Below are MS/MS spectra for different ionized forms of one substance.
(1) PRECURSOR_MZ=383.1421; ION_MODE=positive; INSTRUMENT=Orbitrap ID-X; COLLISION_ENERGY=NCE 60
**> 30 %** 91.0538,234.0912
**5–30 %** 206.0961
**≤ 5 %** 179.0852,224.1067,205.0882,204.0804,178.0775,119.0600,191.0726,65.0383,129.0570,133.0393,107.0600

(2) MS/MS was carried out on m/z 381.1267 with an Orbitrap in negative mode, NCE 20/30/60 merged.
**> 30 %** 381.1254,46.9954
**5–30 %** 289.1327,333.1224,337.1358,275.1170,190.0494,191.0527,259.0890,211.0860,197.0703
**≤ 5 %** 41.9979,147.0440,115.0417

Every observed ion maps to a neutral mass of 382.1348 from 383.1421 as [M+H]+, 382.1340 from 381.1267 as [M-H]-.
FORMULA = C21H22N2O3S
FRAGMENTS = from the [M+H]+ precursor, 234.0912 C16H12NO+; 206.0961 C15H12N+; 91.0538 C7H7+
SMILES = CSCCC(NC(=O)c1ccc2ccn(Cc3ccccc3)c2c1)C(=O)O
